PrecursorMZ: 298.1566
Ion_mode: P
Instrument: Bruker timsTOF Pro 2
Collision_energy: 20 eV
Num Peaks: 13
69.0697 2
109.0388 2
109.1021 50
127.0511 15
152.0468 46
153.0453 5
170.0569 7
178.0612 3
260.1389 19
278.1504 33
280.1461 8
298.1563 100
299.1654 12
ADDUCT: [M+H]+
CANDIDATE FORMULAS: C14H20FN3O3 (+1.5 ppm), C12H22F3N3S (+2.3 ppm), C14H20F5N (-7.6 ppm); 22 CHNOPSFCl formulas within 10 ppm
FORMULA: C14H20FN3O3
FRAGMENTS: 280.1461 C14H19FN3O2+, 278.1504 C14H20N3O3+, 260.1389 C14H18N3O2+, 170.0569 C6H8N3O3+, 109.1021 C8H13+
NEUTRAL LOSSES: H2O (water) to 280.1461, FH (hydrogen fluoride) to 278.1504
SMILES: C1(C(C)NC(=O)c2c(C(=O)O)cnn2C)CCC(F)CC1
NAME: 5-{[1-(4-fluorocyclohexyl)ethyl]carbamoyl}-1-methyl-1H-pyrazole-4-carboxylic acid
